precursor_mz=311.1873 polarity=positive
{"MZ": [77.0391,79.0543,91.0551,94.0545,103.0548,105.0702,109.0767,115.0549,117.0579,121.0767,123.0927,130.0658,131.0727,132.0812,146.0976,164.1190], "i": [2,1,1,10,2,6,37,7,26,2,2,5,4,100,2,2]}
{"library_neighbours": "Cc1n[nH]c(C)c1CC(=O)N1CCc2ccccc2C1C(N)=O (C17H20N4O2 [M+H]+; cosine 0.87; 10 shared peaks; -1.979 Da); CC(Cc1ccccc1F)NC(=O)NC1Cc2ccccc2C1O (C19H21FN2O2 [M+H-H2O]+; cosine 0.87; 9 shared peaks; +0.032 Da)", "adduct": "[M+H]+", "formula": "C18H22N4O", "precursor_ion": "C18H23N4O+", "fragments": "132.0812 C9H10N+; 131.0727 C9H9N+; 130.0658 C9H8N+; 117.0579 C8H7N+; 109.0767 C6H9N2+; 105.0702 C8H9+; 94.0545 C5H6N2+", "smiles": "CC(C(=O)N1CCc2ccccc21)N1CCc2c(ncn2C)C1", "instrument": "Bruker timsTOF Pro 2", "collision_energy": "60 eV", "ccs": "173.9"}
